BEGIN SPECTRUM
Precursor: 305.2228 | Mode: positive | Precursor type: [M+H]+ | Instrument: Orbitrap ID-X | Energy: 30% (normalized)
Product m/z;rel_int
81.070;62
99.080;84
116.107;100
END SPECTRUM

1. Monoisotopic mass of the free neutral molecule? 304.2151
2. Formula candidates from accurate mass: C18H28N2O2 (+1.5 ppm), C15H29FN2O3 (-2.3 ppm), C16H33O3P (-4.0 ppm), C13H29ClN6 (+4.3 ppm); 6 CHNOPSFCl formulas within 5 ppm
3. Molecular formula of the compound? C18H28N2O2
4. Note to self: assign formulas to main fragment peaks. 116.107 C6H14NO+, 99.080 C6H11O+, 81.070 C6H9+
5. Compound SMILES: Cc1ccccc1C(C)(C)CNC(=O)NC1CCCOCC1
